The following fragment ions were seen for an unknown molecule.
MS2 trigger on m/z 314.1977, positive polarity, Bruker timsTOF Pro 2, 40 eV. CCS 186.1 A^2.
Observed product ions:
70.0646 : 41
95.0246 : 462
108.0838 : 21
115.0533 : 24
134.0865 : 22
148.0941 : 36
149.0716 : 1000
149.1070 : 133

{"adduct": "[M+H]+", "formula": "C17H23N5O", "smiles": "c1(C2CCCN2C(=O)c2cnn(C3CCC3)c2)cn(C)nc1C"}
